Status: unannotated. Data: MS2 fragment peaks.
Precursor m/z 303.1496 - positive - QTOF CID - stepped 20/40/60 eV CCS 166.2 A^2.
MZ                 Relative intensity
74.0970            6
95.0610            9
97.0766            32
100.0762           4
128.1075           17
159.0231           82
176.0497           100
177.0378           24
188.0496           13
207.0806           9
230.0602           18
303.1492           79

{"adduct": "[M+H]+", "formula": "C12H22N4O3S", "smiles": "CCN(CC)C(=O)CCNS(=O)(=O)c1cn(C)c(C)n1", "name": "3-(1,2-dimethyl-1H-imidazole-4-sulfonamido)-N,N-diethylpropanamide"}
